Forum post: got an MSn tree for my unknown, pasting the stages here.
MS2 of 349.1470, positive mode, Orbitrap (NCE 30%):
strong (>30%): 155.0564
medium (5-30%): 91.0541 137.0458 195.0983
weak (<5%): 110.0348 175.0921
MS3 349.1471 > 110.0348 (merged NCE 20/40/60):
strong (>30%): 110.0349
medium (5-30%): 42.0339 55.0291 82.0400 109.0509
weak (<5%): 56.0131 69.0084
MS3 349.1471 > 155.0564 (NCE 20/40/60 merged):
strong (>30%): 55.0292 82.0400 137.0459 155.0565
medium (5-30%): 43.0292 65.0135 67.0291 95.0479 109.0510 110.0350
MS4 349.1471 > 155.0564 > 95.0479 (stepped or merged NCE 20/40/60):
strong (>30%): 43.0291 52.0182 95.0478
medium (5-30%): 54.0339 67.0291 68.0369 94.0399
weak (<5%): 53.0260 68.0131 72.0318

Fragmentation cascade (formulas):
C17H19F2N4O2+ -(C13H15F2NO)-> C4H4N3O+
C17H19F2N4O2+ -(C12H12F2)-> C5H7N4O2+ -(CH2NO2)-> C4H5N3+
1. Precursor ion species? [M+H]+
2. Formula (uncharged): C17H18F2N4O2
3. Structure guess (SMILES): O=C(NO)c1cnc(NC2(c3ccccc3)CCC(F)(F)CC2)nc1
